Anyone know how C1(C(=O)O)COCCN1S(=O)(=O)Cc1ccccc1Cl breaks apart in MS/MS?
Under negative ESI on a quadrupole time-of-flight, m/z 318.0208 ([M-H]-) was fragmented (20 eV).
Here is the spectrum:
peaks = [(125.017, 34), (130.051, 100), (187.970, 21), (188.978, 34), (204.973, 2), (230.005, 11), (238.064, 6), (274.031, 88), (318.022, 58)]
CCS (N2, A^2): 165.3
